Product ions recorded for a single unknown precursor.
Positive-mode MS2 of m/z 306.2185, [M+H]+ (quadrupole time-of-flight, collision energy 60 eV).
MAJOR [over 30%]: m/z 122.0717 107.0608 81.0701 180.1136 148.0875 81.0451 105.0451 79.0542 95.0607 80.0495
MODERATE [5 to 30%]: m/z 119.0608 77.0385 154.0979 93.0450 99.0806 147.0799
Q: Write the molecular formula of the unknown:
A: C17H27N3O2
Q: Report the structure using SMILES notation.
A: COCc1nc(C)cc(NC2CCOC3(CCCCC3)C2)n1
